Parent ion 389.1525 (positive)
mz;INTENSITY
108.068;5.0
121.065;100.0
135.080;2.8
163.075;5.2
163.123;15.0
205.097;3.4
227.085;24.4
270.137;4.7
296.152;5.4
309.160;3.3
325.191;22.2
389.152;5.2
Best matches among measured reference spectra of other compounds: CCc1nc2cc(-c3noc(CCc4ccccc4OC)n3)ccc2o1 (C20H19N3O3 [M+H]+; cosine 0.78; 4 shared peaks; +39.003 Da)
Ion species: [M+H]+
Formula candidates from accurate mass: C20H24N2O4S (-1.2 ppm), C13H27ClFN4O4P (+2.5 ppm), C26H19F3 (+3.4 ppm); 64 CHNOPSFCl formulas within 5 ppm
Formula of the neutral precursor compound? C20H24N2O4S
Calculated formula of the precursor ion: C20H25N2O4S+
Can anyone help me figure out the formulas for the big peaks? 325.191 C20H25N2O2+; 227.085 C10H15N2O2S+; 121.065 C8H9O+
Observed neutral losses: O2S (sulfur dioxide) to 325.191
Top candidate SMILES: O(C)c1ccc(CCC(=O)Nc2ccc(N3CCCCS3(=O)=O)cc2)cc1
MS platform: Orbitrap ID-X
Which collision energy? NCE 30
